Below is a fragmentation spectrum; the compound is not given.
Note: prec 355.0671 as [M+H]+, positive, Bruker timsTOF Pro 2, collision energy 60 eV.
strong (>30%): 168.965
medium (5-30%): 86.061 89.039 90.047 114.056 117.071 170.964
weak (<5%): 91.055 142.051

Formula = C15H19BrN2O3
Smiles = CC(C)(NC(=O)CN1CCOCC1=O)c1ccccc1Br
